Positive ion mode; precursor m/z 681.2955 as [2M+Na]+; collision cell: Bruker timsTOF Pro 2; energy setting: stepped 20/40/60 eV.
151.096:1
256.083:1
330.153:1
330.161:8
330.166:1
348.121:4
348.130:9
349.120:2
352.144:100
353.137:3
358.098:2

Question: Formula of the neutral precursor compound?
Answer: C18H20FN3O2
Question: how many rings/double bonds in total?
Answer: 10
